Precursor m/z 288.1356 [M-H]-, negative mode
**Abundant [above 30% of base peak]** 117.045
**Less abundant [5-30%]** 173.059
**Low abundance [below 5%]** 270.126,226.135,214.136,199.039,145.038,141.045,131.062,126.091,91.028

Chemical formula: C15H19N3O3. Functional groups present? carboxylic acid, amide, pyridine, imidazole. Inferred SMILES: CC(C)(C)CN(CC(=O)O)C(=O)c1cn2ccccc2n1. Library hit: 2-[N-(2,2-dimethylpropyl)-1-{imidazo[1,2-a]pyridin-2-yl}formamido]acetic acid. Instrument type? Bruker timsTOF Pro 2. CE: 40 eV. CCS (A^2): 245.8.
